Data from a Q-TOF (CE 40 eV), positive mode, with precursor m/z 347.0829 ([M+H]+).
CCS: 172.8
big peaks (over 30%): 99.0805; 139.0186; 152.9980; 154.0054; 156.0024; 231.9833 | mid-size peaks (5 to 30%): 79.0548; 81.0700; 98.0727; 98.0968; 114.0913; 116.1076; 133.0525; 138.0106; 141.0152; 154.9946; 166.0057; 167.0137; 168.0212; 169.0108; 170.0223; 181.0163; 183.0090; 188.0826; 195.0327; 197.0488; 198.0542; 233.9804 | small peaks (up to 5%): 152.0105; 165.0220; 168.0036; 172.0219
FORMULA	C14H19ClN2O4S
SMILES	CC(NC(=O)c1cc(Cl)ccc1NS(C)(=O)=O)C1CCCO1
